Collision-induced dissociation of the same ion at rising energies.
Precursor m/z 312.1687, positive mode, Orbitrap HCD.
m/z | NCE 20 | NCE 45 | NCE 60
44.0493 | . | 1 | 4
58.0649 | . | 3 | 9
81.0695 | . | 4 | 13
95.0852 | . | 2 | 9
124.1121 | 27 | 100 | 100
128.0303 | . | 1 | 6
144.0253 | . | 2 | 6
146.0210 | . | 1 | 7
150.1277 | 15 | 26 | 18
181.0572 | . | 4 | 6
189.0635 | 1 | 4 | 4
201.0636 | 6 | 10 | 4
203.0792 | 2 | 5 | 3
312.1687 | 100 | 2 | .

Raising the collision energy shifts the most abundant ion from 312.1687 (C16H21F3N3+) to 124.1121 (C8H14N+).
Question: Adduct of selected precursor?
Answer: [M+H]+
Question: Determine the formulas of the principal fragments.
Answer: 201.0636 C9H8F3N2+; 150.1277 C10H16N+; 124.1121 C8H14N+; 81.0695 C6H9+
Question: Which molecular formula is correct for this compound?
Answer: C16H20F3N3
Question: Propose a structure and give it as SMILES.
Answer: FC(F)(F)c1cccnc1N1CC(N2CC3CCCC3C2)C1
